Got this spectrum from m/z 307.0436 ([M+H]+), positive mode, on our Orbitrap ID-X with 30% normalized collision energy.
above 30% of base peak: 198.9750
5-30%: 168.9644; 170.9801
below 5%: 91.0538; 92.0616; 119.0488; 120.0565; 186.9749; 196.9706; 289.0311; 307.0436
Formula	C14H15BrN2O
Smiles	COc1ccc(Br)cc1CNCc1ccncc1
